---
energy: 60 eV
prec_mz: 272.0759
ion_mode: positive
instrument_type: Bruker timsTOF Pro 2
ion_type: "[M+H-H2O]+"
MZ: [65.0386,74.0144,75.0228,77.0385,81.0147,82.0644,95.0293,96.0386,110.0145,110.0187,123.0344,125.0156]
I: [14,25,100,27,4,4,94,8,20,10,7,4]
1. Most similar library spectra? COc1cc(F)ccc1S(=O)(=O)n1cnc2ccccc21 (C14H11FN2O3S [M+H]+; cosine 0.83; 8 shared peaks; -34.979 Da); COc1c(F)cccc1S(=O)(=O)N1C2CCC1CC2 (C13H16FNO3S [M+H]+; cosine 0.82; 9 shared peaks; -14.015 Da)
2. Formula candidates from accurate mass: C12H16FNO4S (+2.7 ppm), C9H15ClF3N3O2 (-4.5 ppm), C10H13F2N5OS (-5.9 ppm), C15H15NO3S (+6.7 ppm), C13H17F2NS2 (+7.4 ppm); 36 CHNOPSFCl formulas within 10 ppm
3. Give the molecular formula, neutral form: C12H16FNO4S
4. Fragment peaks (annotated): 95.0293 C6H4F+; 77.0385 C6H5+; 75.0228 C6H3+; 74.0144 C6H2+; 65.0386 C5H5+
5. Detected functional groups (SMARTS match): methoxy, sulfonamide, benzene ring, aryl fluoride
6. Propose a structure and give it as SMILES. COc1ccc(F)cc1S(=O)(=O)NCC1CCCO1
